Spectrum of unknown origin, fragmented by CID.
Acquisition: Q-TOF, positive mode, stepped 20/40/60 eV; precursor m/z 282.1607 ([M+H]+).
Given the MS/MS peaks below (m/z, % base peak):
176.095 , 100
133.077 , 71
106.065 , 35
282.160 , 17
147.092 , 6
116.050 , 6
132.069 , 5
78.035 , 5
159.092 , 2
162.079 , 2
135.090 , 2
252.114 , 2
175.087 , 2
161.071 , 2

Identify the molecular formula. C17H19N3O
Which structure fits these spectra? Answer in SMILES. CC(Nc1ccc2c(c1)CCC(=O)N2C)c1ccccn1
